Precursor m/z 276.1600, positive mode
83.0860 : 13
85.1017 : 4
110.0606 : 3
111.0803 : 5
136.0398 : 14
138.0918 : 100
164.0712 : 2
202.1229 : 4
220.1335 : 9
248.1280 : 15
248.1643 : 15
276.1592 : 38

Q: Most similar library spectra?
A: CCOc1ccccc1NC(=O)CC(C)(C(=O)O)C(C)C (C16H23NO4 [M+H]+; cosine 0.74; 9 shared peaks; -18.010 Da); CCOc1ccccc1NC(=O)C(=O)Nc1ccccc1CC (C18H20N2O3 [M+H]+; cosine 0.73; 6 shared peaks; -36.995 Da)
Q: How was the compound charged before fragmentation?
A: [M+H-H2O]+
Q: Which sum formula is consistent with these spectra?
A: C16H23NO4
Q: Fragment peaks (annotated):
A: 248.1643 C15H22NO2+, 248.1280 C14H18NO3+, 138.0918 C8H12NO+, 136.0398 C7H6NO2+, 83.0860 C6H11+
Q: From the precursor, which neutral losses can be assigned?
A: CO (carbon monoxide) to 248.1643, C2H4 (ethylene) to 248.1280
Q: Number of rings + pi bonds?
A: 6
Q: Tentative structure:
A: CCOc1ccccc1NC(=O)CC(CC)(CC)C(=O)O
Q: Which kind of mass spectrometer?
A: Bruker timsTOF Pro 2
Q: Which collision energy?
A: 20 eV
Q: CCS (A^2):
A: 158.9
